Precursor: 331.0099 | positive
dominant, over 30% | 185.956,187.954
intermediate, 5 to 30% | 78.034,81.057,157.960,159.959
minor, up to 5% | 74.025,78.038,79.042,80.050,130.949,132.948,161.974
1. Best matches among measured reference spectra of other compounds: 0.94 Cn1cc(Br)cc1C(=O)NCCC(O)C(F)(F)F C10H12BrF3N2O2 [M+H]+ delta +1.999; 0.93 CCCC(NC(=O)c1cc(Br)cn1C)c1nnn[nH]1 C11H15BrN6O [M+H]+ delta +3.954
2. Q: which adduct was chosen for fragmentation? [M+H]+
3. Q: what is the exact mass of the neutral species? 330.0038
4. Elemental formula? C12H15BrN2O2S
5. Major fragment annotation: 81.057 C5H7N+; 79.042 C5H5N+; 78.034 C5H4N+
6. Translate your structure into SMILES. Cc1cc(Br)cc(S(=O)(=O)N(C)C(C)CC#N)c1
7. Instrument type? Bruker timsTOF Pro 2
8. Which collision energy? 40 eV
9. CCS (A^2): 160.2
